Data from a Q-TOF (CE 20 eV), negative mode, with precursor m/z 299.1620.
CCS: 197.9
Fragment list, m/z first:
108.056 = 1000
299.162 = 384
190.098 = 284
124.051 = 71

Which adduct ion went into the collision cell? [M-H]-
m/z 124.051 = C5H6N3O-
The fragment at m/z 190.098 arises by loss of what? C5H7N3
What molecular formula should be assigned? C15H20N6O
What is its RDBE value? 9
Notes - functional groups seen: amide; pyrrolidine; pyrazole
Which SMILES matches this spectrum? Cc1cc(C(=O)N2CCCC2Cn2cc(C3CC3)nn2)[nH]n1
Annotated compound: 4-cyclopropyl-1-{[(2S)-1-(3-methyl-1H-pyrazole-5-carbonyl)pyrrolidin-2-yl]methyl}-1H-1,2,3-triazole
